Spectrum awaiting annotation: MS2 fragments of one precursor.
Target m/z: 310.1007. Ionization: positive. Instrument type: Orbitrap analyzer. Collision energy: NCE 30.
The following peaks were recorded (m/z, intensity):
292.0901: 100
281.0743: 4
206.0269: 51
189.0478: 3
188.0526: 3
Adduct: [M+H-H2O]+. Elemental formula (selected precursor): C17H16N3OS+. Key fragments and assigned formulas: 292.0901 C17H14N3S+, 281.0743 C16H13N2OS+. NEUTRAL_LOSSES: H2O (water) to 292.0901. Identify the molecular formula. C17H17N3O2S. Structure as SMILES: c1cccc(-c2nc(C(=O)NCC(O)c3cccn3C)cs2)c1.
